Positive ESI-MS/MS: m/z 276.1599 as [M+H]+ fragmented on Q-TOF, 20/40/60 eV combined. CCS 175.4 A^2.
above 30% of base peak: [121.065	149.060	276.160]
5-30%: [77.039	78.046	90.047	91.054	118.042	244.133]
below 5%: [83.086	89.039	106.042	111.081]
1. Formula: C16H21NO3
2. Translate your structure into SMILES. COC(=O)c1ccc(CNC(=O)CC2CCCC2)cc1
